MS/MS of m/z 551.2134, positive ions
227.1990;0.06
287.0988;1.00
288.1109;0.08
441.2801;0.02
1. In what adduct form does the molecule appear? [2M+Na]+
2. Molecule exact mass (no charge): 264.1110
3. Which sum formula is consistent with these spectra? C13H16N2O4
4. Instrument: Bruker timsTOF Pro 2
5. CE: 20 eV
6. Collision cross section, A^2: 237.4
